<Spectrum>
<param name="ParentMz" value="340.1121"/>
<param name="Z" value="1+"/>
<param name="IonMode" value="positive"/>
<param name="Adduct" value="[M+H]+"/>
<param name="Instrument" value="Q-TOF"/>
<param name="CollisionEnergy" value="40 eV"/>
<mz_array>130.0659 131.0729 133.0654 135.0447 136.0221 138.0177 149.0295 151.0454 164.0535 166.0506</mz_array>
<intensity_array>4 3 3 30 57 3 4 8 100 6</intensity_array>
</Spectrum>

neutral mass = 339.1041
precursor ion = C18H18N3O2S+
formula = C18H17N3O2S
groups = methoxy; aniline nitrogen; thioether; benzene ring
smiles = COc1ccc(-c2nnc(CN3CCSc4ccccc43)o2)cc1
